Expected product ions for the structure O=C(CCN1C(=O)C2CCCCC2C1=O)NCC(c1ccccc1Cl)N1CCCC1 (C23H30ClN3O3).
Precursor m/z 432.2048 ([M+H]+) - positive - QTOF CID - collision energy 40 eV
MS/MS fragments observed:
361.132, 4 C19H22ClN2O3+; 208.097, 100 C11H14NO3+; 208.053, 3 C11H11ClNO+; 180.103, 5 C10H14NO2+; 166.087, 32 C9H12NO2+; 154.087, 5 C8H12NO2+; 154.042, 5 C8H9ClN+; 72.081, 3 C4H10N+
CCS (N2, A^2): 198.0
